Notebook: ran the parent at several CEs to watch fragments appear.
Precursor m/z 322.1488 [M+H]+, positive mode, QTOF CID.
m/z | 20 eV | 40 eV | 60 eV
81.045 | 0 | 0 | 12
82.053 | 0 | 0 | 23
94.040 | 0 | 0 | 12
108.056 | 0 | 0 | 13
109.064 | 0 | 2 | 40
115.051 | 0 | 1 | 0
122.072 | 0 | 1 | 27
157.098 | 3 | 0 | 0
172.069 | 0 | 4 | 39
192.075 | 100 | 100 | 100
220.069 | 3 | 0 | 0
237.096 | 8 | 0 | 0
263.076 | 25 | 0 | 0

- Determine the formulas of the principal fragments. 263.076 C9H10F3N4O2+; 192.075 C7H9F3N3+; 108.056 C5H6N3+; 94.040 C4H4N3+; 82.053 C4H6N2+; 81.045 C4H5N2+
- What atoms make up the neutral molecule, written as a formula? C12H18F3N5O2
- Structural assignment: c1cn(CC(F)(F)F)nc1NC(C)C(=O)NC(=O)NC(C)C
